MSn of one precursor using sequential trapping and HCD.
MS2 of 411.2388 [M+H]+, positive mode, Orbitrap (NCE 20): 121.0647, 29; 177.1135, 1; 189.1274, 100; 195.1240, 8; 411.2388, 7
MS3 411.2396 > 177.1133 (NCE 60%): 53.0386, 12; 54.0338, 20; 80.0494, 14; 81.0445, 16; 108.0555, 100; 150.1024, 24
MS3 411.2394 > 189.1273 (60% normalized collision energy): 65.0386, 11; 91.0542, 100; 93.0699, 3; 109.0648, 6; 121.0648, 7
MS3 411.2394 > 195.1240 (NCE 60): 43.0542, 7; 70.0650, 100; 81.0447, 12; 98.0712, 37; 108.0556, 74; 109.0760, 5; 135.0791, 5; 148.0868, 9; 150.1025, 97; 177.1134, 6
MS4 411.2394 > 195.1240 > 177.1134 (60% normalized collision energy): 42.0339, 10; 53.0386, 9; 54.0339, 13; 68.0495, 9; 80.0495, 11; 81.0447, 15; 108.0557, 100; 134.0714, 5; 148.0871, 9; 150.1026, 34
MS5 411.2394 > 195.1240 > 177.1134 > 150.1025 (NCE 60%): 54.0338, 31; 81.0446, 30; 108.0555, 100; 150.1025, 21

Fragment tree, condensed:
C23H31N4O3+ -(C14H18O3)-> C9H13N4+
C23H31N4O3+ -(C10H14N4O2)-> C13H17O+
C23H31N4O3+ -(C14H16O2)-> C9H15N4O+ -(H2O)-> C9H13N4+ -(CHN)-> C8H12N3+
Based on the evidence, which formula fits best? C23H30N4O3. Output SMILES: COc1ccccc1C1(C(=O)NC2CCCN(c3ccn(C)n3)C2=O)CCCCC1.
